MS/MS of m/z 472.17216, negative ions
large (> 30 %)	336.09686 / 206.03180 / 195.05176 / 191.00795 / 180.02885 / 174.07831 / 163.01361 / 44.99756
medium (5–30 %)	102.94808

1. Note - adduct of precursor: [M+HCOO]-
2. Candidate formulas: C22H25N3O6 (-0.9 ppm), C17H31ClF5NOS (+1.1 ppm), C15H30F5N3OS2 (-2.5 ppm); 72 CHNOPSFCl formulas within 5 ppm
3. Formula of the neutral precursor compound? C22H25N3O6
4. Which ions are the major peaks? 44.99756 CHO2-
5. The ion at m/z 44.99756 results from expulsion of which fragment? C22H25N3O6
6. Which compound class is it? Benzoic acids and derivatives
7. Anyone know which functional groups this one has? ester; methoxy; urea; benzene ring; indole
8. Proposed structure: COC(=O)c1cc(OC)c(OC)cc1NC(=O)NCCc1c[nH]c2ccc(OC)cc12
9. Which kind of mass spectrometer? Orbitrap ID-X
10. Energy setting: NCE 60
